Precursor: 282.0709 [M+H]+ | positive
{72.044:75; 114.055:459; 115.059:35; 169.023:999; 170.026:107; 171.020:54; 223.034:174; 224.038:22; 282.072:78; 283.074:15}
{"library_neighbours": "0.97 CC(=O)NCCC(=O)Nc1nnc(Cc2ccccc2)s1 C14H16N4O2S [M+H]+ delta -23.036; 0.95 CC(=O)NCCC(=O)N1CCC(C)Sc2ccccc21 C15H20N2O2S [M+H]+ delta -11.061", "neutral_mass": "281.0634", "formula": "C12H12FN3O2S", "smiles": "CC(=O)NCCC(=O)Nc1nc2ccc(F)cc2s1", "instrument": "Bruker timsTOF Pro 2", "collision_energy": "20 eV", "ccs": "158.5"}
